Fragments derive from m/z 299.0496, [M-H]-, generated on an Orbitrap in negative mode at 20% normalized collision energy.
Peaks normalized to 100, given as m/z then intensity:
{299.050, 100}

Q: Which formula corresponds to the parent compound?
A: C15H12N2O3S
Q: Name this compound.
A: N-(3-cyano-4,5-dimethylthiophen-2-yl)-1,3-benzodioxole-5-carboxamide
Q: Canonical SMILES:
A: Cc1sc(NC(=O)c2ccc3c(c2)OCO3)c(C#N)c1C
